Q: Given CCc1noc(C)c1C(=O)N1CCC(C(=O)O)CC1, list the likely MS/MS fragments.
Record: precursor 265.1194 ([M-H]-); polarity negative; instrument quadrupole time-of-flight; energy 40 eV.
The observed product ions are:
82.030|0.25;94.029|0.22;109.017|0.18;110.061|0.70;122.061|0.13;128.071|0.15;136.040|0.69;150.056|0.21;162.056|1.00;164.071|0.39;177.067|0.11;192.091|0.20
